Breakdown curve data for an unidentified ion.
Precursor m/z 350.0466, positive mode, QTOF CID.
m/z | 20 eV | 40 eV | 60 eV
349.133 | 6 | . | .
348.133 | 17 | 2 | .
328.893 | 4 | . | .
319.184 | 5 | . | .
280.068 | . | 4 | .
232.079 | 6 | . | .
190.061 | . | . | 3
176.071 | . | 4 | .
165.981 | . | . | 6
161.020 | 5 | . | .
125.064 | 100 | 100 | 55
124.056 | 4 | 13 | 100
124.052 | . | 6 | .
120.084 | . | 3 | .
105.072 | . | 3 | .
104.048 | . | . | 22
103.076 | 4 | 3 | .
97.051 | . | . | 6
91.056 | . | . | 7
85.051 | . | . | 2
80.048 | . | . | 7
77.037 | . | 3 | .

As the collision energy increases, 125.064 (C7H8FN+) gives way to 124.056 (C7H7FN+) as the dominant ion.
{"adduct": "[M+H]+", "fragments": "125.064 C7H8FN+; 124.056 C7H7FN+; 104.048 C7H6N+", "formula": "C14H11F4NO3S", "smiles": "Cc1ccc(F)c(NS(=O)(=O)c2ccc(OC(F)(F)F)cc2)c1"}
